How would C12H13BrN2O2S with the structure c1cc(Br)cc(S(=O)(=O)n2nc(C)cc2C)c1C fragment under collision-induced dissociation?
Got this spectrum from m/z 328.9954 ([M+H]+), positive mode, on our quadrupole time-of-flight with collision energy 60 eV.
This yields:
intense: m/z 89.0387 / 90.0464
moderate: m/z 168.9652
faint: m/z 95.0604
